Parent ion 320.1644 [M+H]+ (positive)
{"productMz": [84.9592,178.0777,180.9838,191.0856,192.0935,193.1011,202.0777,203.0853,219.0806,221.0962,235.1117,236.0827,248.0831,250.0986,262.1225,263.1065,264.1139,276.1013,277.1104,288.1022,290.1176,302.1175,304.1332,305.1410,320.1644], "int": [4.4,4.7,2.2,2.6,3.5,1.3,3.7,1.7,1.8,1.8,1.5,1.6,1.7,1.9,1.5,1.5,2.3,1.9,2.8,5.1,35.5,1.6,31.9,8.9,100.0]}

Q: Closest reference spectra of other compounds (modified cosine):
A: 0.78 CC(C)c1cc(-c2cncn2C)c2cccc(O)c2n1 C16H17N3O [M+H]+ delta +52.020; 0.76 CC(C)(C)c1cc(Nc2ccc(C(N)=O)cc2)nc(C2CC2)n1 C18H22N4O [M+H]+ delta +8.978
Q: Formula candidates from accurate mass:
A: C21H21NO2 (-0.3 ppm), C11H19F2N7O2 (+0.9 ppm), C14H21N7S (-2.5 ppm), C8H20F3N7O3 (-2.7 ppm); 16 CHNOPSFCl formulas within 5 ppm
Q: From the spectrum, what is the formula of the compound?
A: C21H21NO2
Q: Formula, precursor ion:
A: C21H22NO2+
Q: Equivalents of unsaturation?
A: 12
Q: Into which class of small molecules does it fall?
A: Benzenoids > Phenanthrenes and derivatives
Q: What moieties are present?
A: benzene ring; furan
Q: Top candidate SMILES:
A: Cc1nc2c(o1)c1c3c(ccc1c1occ(C)c21)C(C)(C)CCC3
Q: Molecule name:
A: Neosalvianen
Q: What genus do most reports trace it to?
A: Salvia
Q: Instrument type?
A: Orbitrap ID-X, MSn scans merged into one pseudo-MS2
Q: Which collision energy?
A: NCE 20/40/60 merged
